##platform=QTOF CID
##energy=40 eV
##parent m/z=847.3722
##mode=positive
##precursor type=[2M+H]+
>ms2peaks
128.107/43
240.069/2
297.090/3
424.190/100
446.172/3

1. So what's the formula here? C20H29N3O5S
2. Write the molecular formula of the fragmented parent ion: C40H59N6O10S2+
3. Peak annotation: 424.190 C20H30N3O5S+; 297.090 C13H17N2O4S+; 128.107 C7H14NO+
4. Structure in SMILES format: CCN(CC)S(=O)(=O)c1cccc(C(=O)NCC(=O)N2C3CCC2CC(O)C3)c1
